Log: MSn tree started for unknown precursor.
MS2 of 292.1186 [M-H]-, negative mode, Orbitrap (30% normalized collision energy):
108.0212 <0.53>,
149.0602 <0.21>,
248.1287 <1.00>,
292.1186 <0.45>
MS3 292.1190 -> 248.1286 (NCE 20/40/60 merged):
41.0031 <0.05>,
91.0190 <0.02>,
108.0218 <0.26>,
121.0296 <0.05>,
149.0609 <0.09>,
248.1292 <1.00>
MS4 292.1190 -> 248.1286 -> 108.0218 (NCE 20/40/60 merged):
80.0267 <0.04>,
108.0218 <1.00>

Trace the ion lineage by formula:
C15H18NO5- -(CO2)-> C14H18NO3- -(C8H14NO)-> C6H4O2-
1. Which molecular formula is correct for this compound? C15H19NO5
2. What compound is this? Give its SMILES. CC(C)C(NC(=O)c1ccc2c(c1)OCCCO2)C(=O)O
